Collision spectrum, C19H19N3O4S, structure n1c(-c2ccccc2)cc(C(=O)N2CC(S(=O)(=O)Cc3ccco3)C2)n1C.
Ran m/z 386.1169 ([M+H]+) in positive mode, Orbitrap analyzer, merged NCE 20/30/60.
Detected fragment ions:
56.0494	37	C3H6N+
81.0331	57	C5H5O+
130.0649	216
157.0758	128	C10H9N2+
158.0838	92	C10H10N2+
171.0917	84
172.0991	39
181.0761	30
183.0917	50
185.0714	22	C11H9N2O+
185.1074	131
186.0778	25
186.1152	83
198.1021	26	C12H12N3+
213.1254	69	C13H15N3+
226.0976	458	C13H12N3O+
241.1208	96
318.1078	24
322.1555	33
386.1166	999	C19H20N3O4S+
